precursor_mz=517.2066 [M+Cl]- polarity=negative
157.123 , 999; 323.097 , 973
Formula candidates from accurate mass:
C31H31FN2O2 (+0.5 ppm), C18H39ClN8OS2 (-1.0 ppm), C13H36FN8O8P (-1.2 ppm), C25H37Cl2FN4 (-1.5 ppm), C21H38O12 (+1.8 ppm); 96 CHNOPSFCl formulas within 5 ppm
Q: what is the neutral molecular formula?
C21H38O12
Based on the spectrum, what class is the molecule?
Saccharolipids
Detected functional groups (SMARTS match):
ester; alcohol; glycoside
Any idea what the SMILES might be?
CC(C)CCCCCC(=O)OCC1OC(OC2OC(CO)C(O)C(O)C2O)C(O)C(O)C1O
Instrument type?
Orbitrap ID-X
Collision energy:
NCE 30
